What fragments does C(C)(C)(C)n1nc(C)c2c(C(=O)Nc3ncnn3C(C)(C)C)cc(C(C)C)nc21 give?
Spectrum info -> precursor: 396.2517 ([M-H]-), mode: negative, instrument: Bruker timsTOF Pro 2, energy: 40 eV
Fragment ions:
| m/z | rel. int. | ion |
|---|---|---|
| 109.016 | 471 | C3HN4O- |
| 173.096 | 243 |  |
| 230.167 | 255 | C14H20N3- |
| 284.127 | 104 | C13H14N7O- |
| 298.169 | 63 |  |
| 312.195 | 22 | C16H22N7- |
| 340.190 | 999 | C17H22N7O- |
| 396.254 | 510 | C21H30N7O- |
